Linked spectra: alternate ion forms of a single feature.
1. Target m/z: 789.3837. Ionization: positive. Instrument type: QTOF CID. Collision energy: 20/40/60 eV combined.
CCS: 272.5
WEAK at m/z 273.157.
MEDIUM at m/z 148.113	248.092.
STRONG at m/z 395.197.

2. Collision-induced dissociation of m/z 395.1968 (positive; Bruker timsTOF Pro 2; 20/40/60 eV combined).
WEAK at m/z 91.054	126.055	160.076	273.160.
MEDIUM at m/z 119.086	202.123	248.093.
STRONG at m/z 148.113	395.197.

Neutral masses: 394.1882 from 789.3837 as [2M+H]+; 394.1895 from 395.1968 as [M+H]+.
1. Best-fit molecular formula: C23H26N2O4
2. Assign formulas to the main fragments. from the [M+H]+ precursor, 248.093 C13H14NO4+; 202.123 C13H16NO+; 148.113 C10H14N+; 119.086 C9H11+; 91.054 C7H7+
3. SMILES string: Cc1cc(C)c(N2CC(C(=O)N3CCOc4cc(O)ccc4C3)CC2=O)c(C)c1
